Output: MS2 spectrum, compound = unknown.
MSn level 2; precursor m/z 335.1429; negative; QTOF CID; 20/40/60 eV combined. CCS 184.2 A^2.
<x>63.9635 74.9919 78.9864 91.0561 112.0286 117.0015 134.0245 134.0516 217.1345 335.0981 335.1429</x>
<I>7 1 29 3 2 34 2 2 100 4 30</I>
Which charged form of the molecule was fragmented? [M-H]-. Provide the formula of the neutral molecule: C17H24N2O3S. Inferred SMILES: O=C(NC1CCS(=O)(=O)C1)N1CCCCC1Cc1ccccc1.
